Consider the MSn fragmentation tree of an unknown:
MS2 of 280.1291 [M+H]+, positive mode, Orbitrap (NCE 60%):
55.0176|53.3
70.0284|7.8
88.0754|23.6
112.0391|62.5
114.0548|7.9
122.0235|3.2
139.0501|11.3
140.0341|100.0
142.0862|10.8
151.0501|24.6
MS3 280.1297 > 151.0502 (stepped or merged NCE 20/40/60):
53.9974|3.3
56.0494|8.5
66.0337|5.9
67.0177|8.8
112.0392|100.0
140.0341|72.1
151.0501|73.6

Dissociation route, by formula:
C13H18N3O4+ -(C6H11NO2)-> C7H7N2O2+
Proposed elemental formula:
C13H17N3O4
Structure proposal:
O=C(NCCC(=O)N1CCOCC1)c1ncccc1O
